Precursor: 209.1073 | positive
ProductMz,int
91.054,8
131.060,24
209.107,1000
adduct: [M+H]+
formula: C14H12N2
np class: Alkaloids > Anthranilic acid alkaloids > Phenazine alkaloids
smiles: c1ccc(Cc2nc3ccccc3[nH]2)cc1
name: Bendazol
reported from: Illicium verum
instrument: Orbitrap ID-X
collision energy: NCE 20%
